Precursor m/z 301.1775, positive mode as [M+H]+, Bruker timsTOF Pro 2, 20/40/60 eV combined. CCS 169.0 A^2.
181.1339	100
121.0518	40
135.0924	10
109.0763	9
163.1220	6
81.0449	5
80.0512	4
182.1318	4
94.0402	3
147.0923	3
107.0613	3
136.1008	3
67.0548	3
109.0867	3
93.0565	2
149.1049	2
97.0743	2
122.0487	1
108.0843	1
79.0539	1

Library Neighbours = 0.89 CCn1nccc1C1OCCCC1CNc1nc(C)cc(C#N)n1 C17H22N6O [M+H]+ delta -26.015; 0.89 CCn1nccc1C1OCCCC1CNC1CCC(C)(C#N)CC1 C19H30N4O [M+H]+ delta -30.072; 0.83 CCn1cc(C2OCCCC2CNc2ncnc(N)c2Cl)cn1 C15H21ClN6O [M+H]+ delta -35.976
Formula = C15H20N6O
Precursor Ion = C15H21N6O+
Fragments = 181.1339 C10H17N2O+; 135.0924 C8H11N2+; 121.0518 C5H5N4+
Name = 5-({[(2R,3S)-2-(1-ethyl-1H-pyrazol-4-yl)oxan-3-yl]methyl}amino)-1H-pyrazole-4-carbonitrile
Smiles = CCn1cc(C2OCCCC2CNc2[nH]ncc2C#N)cn1
